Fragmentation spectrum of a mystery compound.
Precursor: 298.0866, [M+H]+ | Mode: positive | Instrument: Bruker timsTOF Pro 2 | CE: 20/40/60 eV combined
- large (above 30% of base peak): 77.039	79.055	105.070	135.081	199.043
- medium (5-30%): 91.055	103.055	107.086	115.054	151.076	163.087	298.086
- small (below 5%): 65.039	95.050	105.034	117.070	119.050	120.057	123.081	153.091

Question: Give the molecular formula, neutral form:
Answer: C12H15N3O4S
Question: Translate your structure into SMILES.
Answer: Cc1cc(S(=O)(=O)Nc2nnc(C)o2)cc(C)c1OC
